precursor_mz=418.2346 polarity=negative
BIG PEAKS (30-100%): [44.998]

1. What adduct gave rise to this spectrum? [M+HCOO]-
2. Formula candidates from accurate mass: C21H31N3O3 (-0.4 ppm), C13H33ClFN7O2 (-1.2 ppm), C16H32ClN7O (+1.9 ppm); 16 CHNOPSFCl formulas within 5 ppm
3. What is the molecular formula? C21H31N3O3
4. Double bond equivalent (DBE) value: 8
5. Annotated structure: O=C(NCC1(N2CCOCC2)CCCCC1)NC1COc2ccccc2C1
6. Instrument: Orbitrap ID-X
7. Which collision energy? NCE 60
